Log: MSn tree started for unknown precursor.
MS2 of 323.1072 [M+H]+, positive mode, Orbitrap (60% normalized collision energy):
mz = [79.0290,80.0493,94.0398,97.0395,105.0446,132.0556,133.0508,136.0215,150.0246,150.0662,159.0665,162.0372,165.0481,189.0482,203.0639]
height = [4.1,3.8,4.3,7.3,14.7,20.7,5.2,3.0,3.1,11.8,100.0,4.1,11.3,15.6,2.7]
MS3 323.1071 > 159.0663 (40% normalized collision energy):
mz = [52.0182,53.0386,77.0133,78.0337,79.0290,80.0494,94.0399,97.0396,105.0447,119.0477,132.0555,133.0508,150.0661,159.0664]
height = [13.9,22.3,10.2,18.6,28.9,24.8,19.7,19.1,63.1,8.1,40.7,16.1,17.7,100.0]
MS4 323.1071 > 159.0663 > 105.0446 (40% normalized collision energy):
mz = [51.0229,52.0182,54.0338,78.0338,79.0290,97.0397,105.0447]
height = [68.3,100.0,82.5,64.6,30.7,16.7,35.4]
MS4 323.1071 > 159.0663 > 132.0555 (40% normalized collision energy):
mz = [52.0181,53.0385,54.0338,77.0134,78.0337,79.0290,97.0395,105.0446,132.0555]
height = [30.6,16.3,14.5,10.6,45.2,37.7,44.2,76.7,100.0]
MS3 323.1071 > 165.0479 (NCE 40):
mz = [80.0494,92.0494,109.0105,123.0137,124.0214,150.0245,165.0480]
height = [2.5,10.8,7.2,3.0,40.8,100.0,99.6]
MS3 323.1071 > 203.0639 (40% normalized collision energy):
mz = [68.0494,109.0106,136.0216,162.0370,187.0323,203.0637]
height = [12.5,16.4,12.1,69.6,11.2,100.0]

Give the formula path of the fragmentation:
C16H15N6S+ -(C8H8N2S)-> C8H7N4+ -(C2H2N2)-> C6H5N2+
C16H15N6S+ -(C8H8N2S)-> C8H7N4+ -(CHN)-> C7H6N3+
C16H15N6S+ -(C8H6N4)-> C8H9N2S+
C16H15N6S+ -(C5H4N4)-> C11H11N2S+
Predicted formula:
C16H14N6S
Tentative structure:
CN(c1nc2ccccc2s1)C1CN(c2nccnc2C#N)C1
